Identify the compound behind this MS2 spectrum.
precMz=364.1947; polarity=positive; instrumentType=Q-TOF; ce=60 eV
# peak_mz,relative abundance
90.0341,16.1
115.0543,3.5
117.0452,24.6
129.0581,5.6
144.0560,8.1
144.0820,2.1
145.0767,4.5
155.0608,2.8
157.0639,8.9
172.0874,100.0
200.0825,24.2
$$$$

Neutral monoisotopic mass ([M+H]+): 364.1947 - 1.0073 = 363.1874 Da
There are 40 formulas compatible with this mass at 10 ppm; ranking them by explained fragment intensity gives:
C18H23F2N5O +1.0 ppm, 100%
C17H25N5O4 -8.9 ppm, 100%
C16H25N7OS +9.1 ppm, 100%
C21H22FN5 +4.1 ppm, 88%
C18H23F2N5O and C17H25N5O4 tie on the fragments. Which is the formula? C18H23F2N5O (+1.0 ppm, RDBE 9).
Interpreting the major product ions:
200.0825 C11H10N3O+, loss of C7H14F2N2
172.0874 C10H10N3+, loss of C8H14F2N2O
157.0639 C11H9O+, loss of C7H15F2N5
144.0560 C8H6N3+, loss of C10H18F2N2O
90.0341 C6H4N+, loss of C12H20F2N4O
Observed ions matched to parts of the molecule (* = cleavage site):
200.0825 *C(=O)c1ccc(-c2n[nH]c(CC)n2)cc1
172.0874 *c1ccc(-c2n[nH]c(CC)n2)cc1
144.0560 *c1ccc(-c2n[nH]c(*)n2)cc1
Structure: CCc1nc(-c2ccc(C(=O)N3CCCN(CC(F)F)CC3)cc2)n[nH]1 (C18H23F2N5O).
